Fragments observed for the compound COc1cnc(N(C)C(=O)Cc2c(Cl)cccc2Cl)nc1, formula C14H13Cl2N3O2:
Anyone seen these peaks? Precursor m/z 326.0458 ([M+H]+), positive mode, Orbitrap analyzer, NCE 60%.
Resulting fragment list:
>30% at m/z 125.0583 [C5H7N3O+] / 140.0818 [C6H10N3O+] / 158.9763 [C7H5Cl2+].
5-30% at m/z 69.0446 [C3H5N2+] / 97.0634 [C4H7N3+] / 113.0709 / 138.0662 [C6H8N3O+].
<5% at m/z 110.0348.
